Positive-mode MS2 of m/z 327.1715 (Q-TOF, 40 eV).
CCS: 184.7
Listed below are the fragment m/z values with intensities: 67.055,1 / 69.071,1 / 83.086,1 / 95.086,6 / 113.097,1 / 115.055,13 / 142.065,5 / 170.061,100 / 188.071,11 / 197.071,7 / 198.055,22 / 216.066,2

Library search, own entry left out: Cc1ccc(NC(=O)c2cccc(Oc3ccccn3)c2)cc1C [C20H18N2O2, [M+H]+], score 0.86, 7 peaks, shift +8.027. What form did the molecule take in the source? [M+H]+. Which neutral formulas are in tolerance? C19H22N2O3 (+3.6 ppm), C9H20F2N8O3 (+4.8 ppm), C14H28FO5P (-5.0 ppm), C14H20F2N6O (-7.5 ppm), C12H27FN4OS2 (+9.8 ppm); 39 CHNOPSFCl formulas within 10 ppm. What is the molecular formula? C19H22N2O3. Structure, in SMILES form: CC(NC(=O)c1ccc(Oc2ccccc2)cn1)C1CCOCC1.
